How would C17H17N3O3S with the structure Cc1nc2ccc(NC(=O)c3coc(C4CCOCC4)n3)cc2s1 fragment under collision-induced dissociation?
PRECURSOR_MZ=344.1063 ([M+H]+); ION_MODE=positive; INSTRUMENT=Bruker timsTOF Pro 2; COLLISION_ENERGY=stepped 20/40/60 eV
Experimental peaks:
94.0657 [6] = C6H8N+, 96.0814 [3] = C6H10N+, 106.0292 [5] = C6H4NO+, 106.0656 [4] = C7H8N+, 122.0064 [3], 122.0603 [5] = C7H8NO+, 124.0760 [4] = C7H10NO+, 134.0604 [3] = C8H8NO+, 150.0011 [18], 150.0554 [8] = C8H8NO2+, 152.0709 [7] = C8H10NO2+, 162.0552 [3] = C9H8NO2+, 180.0658 [36] = C9H10NO3+, 191.0278 [65] = C9H7N2OS+, 198.0765 [2], 326.0959 [3] = C17H16N3O2S+, 344.1071 [100] = C17H18N3O3S+
Collision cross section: 191.5
